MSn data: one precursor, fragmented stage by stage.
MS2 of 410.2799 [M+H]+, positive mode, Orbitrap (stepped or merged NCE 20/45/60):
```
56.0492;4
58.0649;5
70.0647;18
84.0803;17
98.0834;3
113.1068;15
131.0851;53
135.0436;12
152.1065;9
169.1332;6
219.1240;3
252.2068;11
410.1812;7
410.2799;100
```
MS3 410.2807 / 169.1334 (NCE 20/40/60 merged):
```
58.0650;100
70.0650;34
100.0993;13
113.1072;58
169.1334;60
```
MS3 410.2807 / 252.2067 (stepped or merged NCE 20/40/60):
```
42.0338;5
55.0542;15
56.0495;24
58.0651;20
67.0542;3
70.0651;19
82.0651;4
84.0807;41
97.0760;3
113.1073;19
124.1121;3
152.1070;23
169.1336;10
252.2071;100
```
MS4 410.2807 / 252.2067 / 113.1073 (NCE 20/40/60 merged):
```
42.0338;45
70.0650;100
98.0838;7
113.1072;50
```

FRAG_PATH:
C25H36N3O2+, minus C16H19NO gives C9H17N2O+
C25H36N3O2+, minus C11H10O gives C14H26N3O+, minus C8H13NO gives C6H13N2+
Deduce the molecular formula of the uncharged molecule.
C25H35N3O2
Structure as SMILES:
CN1CCN(CC#CCOC2CCN(C(=O)C3CCCc4ccccc43)CC2)CC1
